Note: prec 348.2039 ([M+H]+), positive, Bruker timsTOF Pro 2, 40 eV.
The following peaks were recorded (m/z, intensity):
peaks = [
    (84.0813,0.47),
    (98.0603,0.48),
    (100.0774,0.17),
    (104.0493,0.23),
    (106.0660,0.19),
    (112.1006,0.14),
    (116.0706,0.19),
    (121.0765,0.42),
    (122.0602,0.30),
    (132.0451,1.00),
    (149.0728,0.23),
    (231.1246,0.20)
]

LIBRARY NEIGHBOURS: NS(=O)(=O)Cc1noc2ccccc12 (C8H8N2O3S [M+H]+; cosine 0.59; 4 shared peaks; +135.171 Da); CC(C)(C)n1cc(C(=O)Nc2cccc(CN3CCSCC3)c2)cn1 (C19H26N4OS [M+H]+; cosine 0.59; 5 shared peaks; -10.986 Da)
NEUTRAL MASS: 347.1957
CANDIDATE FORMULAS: C17H25N5O3 (+2.5 ppm), C17H25F4N3 (-5.3 ppm), C12H25F4N5O2 (+6.3 ppm), C14H29N5O3S (-7.2 ppm); 24 CHNOPSFCl formulas within 10 ppm
FORMULA: C17H25N5O3
FRAGMENTS: 231.1246 C12H15N4O+; 98.0603 C5H8NO+; 84.0813 C5H10N+
SMILES: CC(C)(CNC(=O)OC(C)(C)C)NC(=O)Cn1nnc2ccccc21
NAME: tert-butyl N-{2-[2-(1H-1,2,3-benzotriazol-1-yl)acetamido]-2-methylpropyl}carbamate
